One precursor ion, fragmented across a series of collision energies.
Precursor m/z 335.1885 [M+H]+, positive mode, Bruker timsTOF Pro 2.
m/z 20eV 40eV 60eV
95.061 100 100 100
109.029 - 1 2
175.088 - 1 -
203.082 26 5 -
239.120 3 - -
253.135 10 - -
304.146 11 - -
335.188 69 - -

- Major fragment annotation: 304.146 C16H19FN3O2+, 203.082 C11H11N2O2+
- Formula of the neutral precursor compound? C17H23FN4O2
- Best-matching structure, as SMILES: Cc1cc(C(=O)N(C)CC2CC(F)CN2Cc2cnn(C)c2)co1
